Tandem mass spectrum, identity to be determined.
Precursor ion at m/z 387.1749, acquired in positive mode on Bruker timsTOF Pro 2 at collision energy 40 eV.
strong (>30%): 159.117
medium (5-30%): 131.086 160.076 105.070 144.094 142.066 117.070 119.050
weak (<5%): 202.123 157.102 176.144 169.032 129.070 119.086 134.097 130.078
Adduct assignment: [M+H]+
Neutral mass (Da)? 386.1664
What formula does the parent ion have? C21H27N2O3S+
Which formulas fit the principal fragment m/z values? 160.076 C10H10NO+; 159.117 C12H15+; 131.086 C10H11+
The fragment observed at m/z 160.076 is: C10H10NO+
What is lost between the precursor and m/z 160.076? C11H17NO2S
Top-ranked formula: C21H26N2O3S
Total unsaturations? 10
What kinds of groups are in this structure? urea; benzene ring; pyrrolidine
Canonical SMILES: Cc1ccc(C2CC(C)N(C(=O)NCc3ccccc3S(C)(=O)=O)C2)cc1
